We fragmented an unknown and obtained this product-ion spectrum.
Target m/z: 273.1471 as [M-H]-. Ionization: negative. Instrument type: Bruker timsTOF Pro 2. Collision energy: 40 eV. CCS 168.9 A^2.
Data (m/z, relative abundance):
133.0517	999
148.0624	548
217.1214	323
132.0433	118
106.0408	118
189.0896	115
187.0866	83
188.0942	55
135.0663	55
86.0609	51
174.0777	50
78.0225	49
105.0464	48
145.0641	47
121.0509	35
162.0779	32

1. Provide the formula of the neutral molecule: C13H18N6O
2. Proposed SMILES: CCC(=O)N1CCC(Nc2ccc3nnc(C)n3n2)C1
